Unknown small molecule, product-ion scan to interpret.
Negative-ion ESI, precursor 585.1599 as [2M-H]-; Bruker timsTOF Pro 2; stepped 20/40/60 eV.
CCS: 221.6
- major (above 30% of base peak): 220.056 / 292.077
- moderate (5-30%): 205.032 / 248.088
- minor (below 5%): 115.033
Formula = C13H15N3O3S
Smiles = n1nc(-c2ccc(OC)cc2)n(C)c1SC(C)C(=O)O
